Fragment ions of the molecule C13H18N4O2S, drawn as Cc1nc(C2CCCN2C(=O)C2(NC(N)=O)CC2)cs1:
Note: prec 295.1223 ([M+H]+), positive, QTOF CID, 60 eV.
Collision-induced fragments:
high, 30-100%: 77.0393 / 94.0658 / 111.0267 / 118.0661 / 152.0533 | mid, 5-30%: 67.0548 / 70.9955 / 78.0470 / 85.0115 / 97.0111 / 99.0556 / 100.0220 / 112.0223 / 137.0304 / 150.0383 | low, 0-5%: 82.0291
